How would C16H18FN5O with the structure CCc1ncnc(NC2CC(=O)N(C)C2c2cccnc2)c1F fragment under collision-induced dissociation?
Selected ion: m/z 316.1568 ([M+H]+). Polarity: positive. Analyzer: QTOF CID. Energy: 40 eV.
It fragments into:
-----
[91.0544, 0.166]
[106.0654, 0.032]
[116.0495, 0.056]
[117.0571, 0.139]
[118.0654, 0.645]
[127.0543, 0.237]
[130.0654, 0.029]
[131.0610, 0.025]
[132.0683, 0.045]
[133.0750, 0.045]
[134.0598, 0.022]
[142.0778, 0.966]
[146.0611, 0.020]
[147.0922, 0.209]
[160.0631, 0.024]
[175.0868, 1.000]
[237.1142, 0.038]
[243.1043, 0.046]
[257.1202, 0.124]
-----
Collision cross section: 178.7
